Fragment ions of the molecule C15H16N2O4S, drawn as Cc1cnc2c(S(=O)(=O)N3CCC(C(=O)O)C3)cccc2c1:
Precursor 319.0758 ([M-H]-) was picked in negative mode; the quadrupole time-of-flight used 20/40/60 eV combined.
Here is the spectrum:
(319.078,58) (275.086,100) (208.083,12) (206.029,9) (142.067,46)
